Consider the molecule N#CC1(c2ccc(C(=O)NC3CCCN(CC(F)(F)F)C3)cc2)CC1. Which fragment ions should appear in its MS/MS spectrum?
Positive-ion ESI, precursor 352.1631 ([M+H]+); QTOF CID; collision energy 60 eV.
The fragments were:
110.0219:21[C3H3F3N+] 115.0549:100 116.0526:25 138.0531:20[C5H7F3N+] 141.0584:23 142.0656:21[C10H8N+] 166.0845:19[C7H11F3N+] 170.0621:29[C11H8NO+]
CCS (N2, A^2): 187.9
